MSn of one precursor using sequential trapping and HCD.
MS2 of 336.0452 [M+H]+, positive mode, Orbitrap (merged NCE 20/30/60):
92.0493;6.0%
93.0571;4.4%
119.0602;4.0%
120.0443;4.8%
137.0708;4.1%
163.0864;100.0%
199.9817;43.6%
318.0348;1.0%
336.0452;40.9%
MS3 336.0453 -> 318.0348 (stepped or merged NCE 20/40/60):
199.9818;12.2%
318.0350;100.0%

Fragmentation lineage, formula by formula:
C13H15BrN5O+ -(H2O)-> C13H13BrN5+
Question: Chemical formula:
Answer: C13H14BrN5O
Question: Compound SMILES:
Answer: C(Cn1cnc(C2CC2)cc1=O)Nc1ncc(Br)cn1
